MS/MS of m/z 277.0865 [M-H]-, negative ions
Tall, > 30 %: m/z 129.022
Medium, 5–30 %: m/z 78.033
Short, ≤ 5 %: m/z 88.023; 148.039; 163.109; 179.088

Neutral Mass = 278.0934
Formula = C13H15ClN4O
Fragments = 129.022 C5H6ClN2-
Smiles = Clc1c(C)nn(CC(=O)NCc2ccncc2)c1C
Instrument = Bruker timsTOF Pro 2
Collision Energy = 60 eV
Ccs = 166.9
